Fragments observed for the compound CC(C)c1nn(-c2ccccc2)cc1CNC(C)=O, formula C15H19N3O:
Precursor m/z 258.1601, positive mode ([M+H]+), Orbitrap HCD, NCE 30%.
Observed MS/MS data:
145.076; 3 C9H9N2+
157.076; 7 C10H9N2+
187.123; 17 C12H15N2+
199.123; 100 C13H15N2+
258.160; 17 C15H20N3O+
